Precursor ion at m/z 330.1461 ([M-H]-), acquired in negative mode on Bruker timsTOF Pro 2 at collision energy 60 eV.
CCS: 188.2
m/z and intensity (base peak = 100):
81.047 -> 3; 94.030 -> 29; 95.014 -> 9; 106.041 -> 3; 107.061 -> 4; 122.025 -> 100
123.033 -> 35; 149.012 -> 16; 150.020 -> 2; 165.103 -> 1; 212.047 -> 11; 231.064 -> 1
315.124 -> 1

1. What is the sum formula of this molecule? C17H21N3O4
2. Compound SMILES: c1cc(O)c(NC(=O)c2cnn(C3CCOCC3)c2C)cc1OC
